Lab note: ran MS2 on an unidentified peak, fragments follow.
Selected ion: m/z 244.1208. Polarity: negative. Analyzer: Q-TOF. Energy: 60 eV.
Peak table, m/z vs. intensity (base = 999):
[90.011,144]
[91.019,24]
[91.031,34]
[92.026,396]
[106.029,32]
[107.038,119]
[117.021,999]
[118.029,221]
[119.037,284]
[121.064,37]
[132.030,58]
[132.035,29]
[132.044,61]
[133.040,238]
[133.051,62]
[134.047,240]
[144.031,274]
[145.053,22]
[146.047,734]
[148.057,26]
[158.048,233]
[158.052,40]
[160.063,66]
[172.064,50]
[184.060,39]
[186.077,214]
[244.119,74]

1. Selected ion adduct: [M-H]-
2. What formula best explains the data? C12H15N5O
3. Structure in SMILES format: OC1CCC2CCN(c3ncnc4nc[nH]c34)C12
